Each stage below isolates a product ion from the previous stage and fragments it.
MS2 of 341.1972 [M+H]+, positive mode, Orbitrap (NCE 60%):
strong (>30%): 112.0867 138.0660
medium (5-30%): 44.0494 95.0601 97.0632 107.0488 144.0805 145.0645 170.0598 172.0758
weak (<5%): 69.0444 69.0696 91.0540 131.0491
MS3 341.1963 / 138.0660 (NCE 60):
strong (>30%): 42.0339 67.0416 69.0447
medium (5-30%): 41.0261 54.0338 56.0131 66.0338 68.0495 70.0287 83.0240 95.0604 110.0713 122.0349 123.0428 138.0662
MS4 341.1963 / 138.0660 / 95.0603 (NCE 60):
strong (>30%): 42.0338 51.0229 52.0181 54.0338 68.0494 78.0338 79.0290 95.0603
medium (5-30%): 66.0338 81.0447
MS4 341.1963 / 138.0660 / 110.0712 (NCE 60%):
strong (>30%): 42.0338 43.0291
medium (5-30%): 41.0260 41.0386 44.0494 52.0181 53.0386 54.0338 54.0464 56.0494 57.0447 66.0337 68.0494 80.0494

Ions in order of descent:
C19H25N4O2+, minus C13H17NO gives C6H8N3O+, minus CHNO gives C5H7N2+
C19H25N4O2+, minus C13H17NO gives C6H8N3O+, minus CO gives C5H8N3+
Q: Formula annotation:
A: C19H24N4O2
Q: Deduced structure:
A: Cc1cc(NC(=O)NC2CC3(CCCC3)Oc3ccccc32)n(C)n1
